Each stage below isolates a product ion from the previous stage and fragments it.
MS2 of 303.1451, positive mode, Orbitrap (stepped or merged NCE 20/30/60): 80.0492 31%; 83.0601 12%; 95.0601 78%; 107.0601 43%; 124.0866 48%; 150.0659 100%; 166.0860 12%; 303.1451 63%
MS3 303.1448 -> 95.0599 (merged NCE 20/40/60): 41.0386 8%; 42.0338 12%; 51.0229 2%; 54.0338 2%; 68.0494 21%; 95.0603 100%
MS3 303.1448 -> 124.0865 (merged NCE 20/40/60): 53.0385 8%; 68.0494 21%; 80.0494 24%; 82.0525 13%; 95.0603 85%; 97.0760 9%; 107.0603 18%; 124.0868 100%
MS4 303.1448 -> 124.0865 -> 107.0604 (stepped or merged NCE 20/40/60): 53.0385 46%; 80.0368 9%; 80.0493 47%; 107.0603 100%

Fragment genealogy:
C15H19N4O3+ -(C10H12N2O3)-> C5H7N2+
C15H19N4O3+ -(C9H9NO3)-> C6H10N3+ -(H3N)-> C6H7N2+
{"adduct": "[M+H]+", "formula": "C15H18N4O3", "smiles": "COc1ccc(NC(=O)N2CCc3nc[nH]c3C2)cc1OC", "name": "N-(3,4-DIMETHOXYPHENYL)-1H,4H,5H,6H,7H-IMIDAZO[4,5-C]PYRIDINE-5-CARBOXAMIDE"}
